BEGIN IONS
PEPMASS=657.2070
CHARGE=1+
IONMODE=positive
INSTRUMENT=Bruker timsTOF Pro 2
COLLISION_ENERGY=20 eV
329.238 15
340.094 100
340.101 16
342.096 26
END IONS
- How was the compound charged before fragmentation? [2M+Na]+
- Monoisotopic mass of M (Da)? 317.1086
- Formula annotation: C17H19NO3S
